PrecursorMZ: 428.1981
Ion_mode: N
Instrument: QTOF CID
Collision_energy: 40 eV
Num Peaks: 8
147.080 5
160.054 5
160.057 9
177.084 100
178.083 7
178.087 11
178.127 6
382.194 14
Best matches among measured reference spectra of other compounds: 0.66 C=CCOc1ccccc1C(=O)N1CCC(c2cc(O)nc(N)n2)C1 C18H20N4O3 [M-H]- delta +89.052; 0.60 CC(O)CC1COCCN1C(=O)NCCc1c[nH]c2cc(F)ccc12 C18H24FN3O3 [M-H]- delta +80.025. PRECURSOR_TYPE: [M+HCOO]-. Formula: C22H26FN3O2. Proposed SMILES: CC(CO)(CNC(=O)NCCc1c[nH]c2ccc(F)cc12)Cc1ccccc1.
